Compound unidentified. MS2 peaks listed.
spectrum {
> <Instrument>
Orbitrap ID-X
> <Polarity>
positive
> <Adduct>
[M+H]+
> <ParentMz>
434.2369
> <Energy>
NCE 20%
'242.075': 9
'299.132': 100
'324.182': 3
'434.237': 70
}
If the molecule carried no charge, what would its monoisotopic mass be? 433.2300
Which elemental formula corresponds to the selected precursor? C25H32N5S+
Top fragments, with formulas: 299.132 C16H19N4S+, 242.075 C13H12N3S+
Composition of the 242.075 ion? C13H12N3S+
What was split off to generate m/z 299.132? C9H13N
Chemical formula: C25H31N5S
Rings/DBs: 13
Functional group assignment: tertiary amine, aniline nitrogen, benzene ring, pyridine, piperazine
Translate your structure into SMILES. Cc1cccc(CCNC(=S)Nc2ccc3nc(N4CCN(C)CC4)cc(C)c3c2)c1
Compound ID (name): 3-[4-METHYL-2-(4-METHYLPIPERAZIN-1-YL)QUINOLIN-6-YL]-1-[2-(3-METHYLPHENYL)ETHYL]THIOUREA
